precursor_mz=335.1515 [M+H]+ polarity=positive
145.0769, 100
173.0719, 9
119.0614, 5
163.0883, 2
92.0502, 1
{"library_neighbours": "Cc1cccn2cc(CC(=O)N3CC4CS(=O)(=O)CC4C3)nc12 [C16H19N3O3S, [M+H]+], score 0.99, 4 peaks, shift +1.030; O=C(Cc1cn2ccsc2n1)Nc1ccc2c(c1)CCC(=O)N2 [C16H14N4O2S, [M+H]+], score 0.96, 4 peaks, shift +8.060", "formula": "C19H18N4O2", "fragments": "173.0719 C10H9N2O+; 145.0769 C9H9N2+; 119.0614 C7H7N2+", "smiles": "N1C(=O)CCc2cc(NC(=O)Cc3cn4cccc(C)c4n3)ccc21", "name": "2-{8-methylimidazo[1,2-a]pyridin-2-yl}-N-(2-oxo-1,2,3,4-tetrahydroquinolin-6-yl)acetamide", "instrument": "Bruker timsTOF Pro 2", "collision_energy": "40 eV", "ccs": "189.1"}
